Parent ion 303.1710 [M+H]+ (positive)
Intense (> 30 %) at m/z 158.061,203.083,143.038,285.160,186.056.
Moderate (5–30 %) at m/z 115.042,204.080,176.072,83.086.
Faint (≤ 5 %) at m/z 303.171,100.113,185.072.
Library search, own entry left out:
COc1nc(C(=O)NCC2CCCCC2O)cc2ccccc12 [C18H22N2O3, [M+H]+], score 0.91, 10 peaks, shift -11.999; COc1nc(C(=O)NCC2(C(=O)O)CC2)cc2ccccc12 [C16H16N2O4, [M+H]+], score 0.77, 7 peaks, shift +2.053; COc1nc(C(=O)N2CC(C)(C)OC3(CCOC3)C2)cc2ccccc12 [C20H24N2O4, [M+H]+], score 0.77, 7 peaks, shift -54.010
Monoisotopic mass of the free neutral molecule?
302.1630
Neutral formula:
C17H22N2O3
Which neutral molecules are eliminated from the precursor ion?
H2O (water) to 285.160
Annotated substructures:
amide, alcohol, methoxy, benzene ring, pyridine
Connectivity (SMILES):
COc1nc(C(=O)NC(C)(C)C(C)(C)O)cc2ccccc12
MS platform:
Bruker timsTOF Pro 2
Collision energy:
20/40/60 eV combined
CCS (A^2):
171.1
